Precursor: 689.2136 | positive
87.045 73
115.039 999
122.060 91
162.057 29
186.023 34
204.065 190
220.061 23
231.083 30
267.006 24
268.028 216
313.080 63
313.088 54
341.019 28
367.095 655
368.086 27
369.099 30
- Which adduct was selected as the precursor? [2M+H]+
- Formula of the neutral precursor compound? C14H20N2O6S
- Structure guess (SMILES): COC(=O)CCC(=O)Nc1cc(S(=O)(=O)N(C)C)ccc1OC
- MS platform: Bruker timsTOF Pro 2
- Which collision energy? 60 eV
- Collision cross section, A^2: 236.6
